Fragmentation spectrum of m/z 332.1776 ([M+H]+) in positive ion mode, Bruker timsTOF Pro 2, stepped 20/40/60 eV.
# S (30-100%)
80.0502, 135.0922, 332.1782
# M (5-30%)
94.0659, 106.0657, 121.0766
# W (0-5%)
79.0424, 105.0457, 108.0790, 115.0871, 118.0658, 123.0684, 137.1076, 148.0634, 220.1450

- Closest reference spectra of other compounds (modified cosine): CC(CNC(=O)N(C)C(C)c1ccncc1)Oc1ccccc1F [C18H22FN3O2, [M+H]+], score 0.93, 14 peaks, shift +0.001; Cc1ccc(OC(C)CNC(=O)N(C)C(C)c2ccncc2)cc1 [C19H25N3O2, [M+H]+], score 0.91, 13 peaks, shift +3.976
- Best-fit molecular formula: C18H22FN3O2
- Molecular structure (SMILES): CC(C)n1ccc(C(=O)N2CC(c3ccccc3)C(F)(CO)C2)n1
